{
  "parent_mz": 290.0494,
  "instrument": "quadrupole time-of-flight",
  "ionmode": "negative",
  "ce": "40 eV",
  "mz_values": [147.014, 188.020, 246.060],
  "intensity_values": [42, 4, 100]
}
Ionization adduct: [M-H]-. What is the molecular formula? C14H13NO4S. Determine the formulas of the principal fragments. 246.060 C13H12NO2S-; 188.020 C10H6NOS-; 147.014 C8H5NS-. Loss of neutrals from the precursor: CO2 (carbon dioxide) to 246.060. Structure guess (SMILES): O=C(O)c1cc2cc(NC(=O)C3CCCO3)ccc2s1.
